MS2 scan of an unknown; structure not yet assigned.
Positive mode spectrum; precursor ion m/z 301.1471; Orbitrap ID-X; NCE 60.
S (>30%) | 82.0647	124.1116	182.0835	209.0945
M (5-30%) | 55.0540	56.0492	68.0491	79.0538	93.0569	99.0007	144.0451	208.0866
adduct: [M+H]+
neutral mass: 300.1409
fragments: 124.1116 C8H14N+, 93.0569 C6H7N+, 82.0647 C5H8N+, 68.0491 C4H6N+, 55.0540 C4H7+
formula: C16H20N4S
rdbe: 9
groups: tertiary amine; benzene ring; pyrrolidine
smiles: CC1CC(Nc2nc(-c3ccccc3)ns2)CN1C1CC1
